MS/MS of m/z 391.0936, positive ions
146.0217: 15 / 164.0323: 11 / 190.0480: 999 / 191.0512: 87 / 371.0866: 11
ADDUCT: [M+H]+
CANDIDATE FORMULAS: C16H17F3N2O4S (+0.5 ppm), C20H23O2PS2 (-3.6 ppm), C16H15ClN6O4 (+5.1 ppm), C13H17F2N6O2PS (+6.1 ppm); 196 CHNOPSFCl formulas within 10 ppm
FORMULA: C16H17F3N2O4S
FRAGMENTS: 190.0480 C8H7F3NO+
SMILES: CN(C)S(=O)(=O)c1ccc(OCCn2cc(C(F)(F)F)ccc2=O)cc1
INSTRUMENT: Bruker timsTOF Pro 2
COLLISION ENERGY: 40 eV
CCS: 176.1
